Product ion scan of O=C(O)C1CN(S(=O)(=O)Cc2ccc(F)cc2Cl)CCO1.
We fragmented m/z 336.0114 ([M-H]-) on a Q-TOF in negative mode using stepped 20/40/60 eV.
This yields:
peak_mz	Intensity	Annotation
130.0505	94	C5H8NO3-
247.9950	24	C9H8ClFNO2S-
256.0536	14
292.0213	45	C11H12ClFNO3S-
336.0108	100	C12H12ClFNO5S-
Collision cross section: 174.2
